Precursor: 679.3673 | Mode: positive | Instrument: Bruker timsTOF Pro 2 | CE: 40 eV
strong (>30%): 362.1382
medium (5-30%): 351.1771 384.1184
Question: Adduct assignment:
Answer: [2M+Na]+
Question: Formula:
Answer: C18H24N4O2
